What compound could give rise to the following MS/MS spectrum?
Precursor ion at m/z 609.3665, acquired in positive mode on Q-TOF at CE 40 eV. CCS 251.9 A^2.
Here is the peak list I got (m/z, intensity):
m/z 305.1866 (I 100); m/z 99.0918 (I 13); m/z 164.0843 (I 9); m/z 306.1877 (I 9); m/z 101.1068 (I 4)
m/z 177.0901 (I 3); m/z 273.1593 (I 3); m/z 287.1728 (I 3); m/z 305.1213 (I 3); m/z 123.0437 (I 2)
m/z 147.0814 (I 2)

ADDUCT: [2M+H]+
FORMULA: C17H24N2O3
GROUPS: amide, methoxy, secondary amine, benzene ring, piperazine
NAME: 2-[2-methoxy-4-(prop-1-en-1-yl)phenoxy]-1-(2-methylpiperazin-1-yl)ethan-1-one
SMILES: C(=O)(COc1ccc(C=CC)cc1OC)N1CCNCC1C
